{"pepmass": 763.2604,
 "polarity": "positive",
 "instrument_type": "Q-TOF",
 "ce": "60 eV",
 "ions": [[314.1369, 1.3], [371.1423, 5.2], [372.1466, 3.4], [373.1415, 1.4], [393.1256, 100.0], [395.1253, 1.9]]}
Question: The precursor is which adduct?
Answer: [2M+Na]+
Question: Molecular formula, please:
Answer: C20H22N2O3S
Question: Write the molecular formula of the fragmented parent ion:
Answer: C40H44N4NaO6S2+
